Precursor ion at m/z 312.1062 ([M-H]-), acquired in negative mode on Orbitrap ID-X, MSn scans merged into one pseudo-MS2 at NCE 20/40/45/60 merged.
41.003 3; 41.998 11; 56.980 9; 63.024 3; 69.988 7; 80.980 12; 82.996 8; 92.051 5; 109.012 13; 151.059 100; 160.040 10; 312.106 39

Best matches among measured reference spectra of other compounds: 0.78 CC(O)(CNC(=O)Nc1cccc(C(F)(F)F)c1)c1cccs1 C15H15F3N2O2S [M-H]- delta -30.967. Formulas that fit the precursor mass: C18H19NO2S (-0.6 ppm), C13H22F3NS2 (-3.5 ppm), C11H22ClFN3O2P (+4.0 ppm); 19 CHNOPSFCl formulas within 5 ppm. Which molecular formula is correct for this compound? C18H19NO2S. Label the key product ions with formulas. 160.040 C9H6NO2-; 151.059 C9H11S-; 109.012 C6H5S-; 92.051 C6H6N-; 82.996 C4H3S-; 80.980 C4HS-; 41.998 CNO-. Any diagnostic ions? 41.998 = cyanate. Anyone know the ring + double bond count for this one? 10. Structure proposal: CC(=O)c1cccc(NC(=O)c2csc3c2CCC(C)C3)c1.
